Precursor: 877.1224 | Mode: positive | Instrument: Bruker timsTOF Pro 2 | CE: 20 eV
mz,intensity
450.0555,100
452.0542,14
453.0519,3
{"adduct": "[2M+Na]+", "formula": "C20H17N3O4S2", "fragments": "450.0555 C20H17N3NaO4S2+"}
